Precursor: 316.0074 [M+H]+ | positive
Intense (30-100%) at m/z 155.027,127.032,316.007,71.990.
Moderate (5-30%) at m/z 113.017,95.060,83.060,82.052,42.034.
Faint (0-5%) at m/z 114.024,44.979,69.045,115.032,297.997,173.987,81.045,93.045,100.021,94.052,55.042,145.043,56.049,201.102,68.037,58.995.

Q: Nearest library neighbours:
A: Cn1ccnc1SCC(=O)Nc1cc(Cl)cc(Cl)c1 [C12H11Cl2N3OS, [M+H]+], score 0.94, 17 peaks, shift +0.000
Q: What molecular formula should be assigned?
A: C12H11Cl2N3OS
Q: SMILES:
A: Cn1ccnc1SCC(=O)Nc1cc(Cl)ccc1Cl
Q: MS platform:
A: Orbitrap ID-X, MSn scans merged into one pseudo-MS2
Q: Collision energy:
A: NCE 20/30/40/60 merged
